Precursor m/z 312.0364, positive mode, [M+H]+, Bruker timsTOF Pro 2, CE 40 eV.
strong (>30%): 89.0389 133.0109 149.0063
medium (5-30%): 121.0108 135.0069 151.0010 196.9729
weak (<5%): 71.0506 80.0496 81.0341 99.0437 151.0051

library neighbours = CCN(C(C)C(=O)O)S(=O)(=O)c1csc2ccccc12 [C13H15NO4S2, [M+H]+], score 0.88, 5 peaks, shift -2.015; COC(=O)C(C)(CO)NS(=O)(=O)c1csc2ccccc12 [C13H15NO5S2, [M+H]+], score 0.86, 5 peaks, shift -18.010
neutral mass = 311.0286
candidate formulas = C11H7F2N5O2S (+0.9 ppm), C13H13NO4S2 (+1.7 ppm), C12H8F2N3O3P (+6.4 ppm), C18H11Cl2N (+7.3 ppm), C10H15Cl2N3O2S (+9.4 ppm); 67 CHNOPSFCl formulas within 10 ppm
formula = C13H13NO4S2
precursor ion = C13H14NO4S2+
fragments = 196.9729 C8H5O2S2+, 133.0109 C8H5S+, 81.0341 C5H5O+
rdbe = 8
smiles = O=C(O)C1CC(NS(=O)(=O)c2csc3ccccc23)C1
